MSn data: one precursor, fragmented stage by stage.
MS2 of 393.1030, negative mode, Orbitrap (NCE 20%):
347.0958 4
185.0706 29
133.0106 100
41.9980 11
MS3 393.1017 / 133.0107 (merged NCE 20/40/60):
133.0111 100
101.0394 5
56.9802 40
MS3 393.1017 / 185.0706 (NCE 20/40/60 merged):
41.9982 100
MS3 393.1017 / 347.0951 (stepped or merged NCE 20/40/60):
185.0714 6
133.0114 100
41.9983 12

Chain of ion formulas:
C20H17N4O3S-, minus CH2O2 gives C19H15N4OS-
{"adduct": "[M+HCOO]-", "formula": "C19H16N4OS", "class": "Indoles and derivatives / Indoles", "name": "EiM08-12314", "smiles": "O=C(NCCc1c[nH]c2ccccc12)c1snnc1-c1ccccc1"}
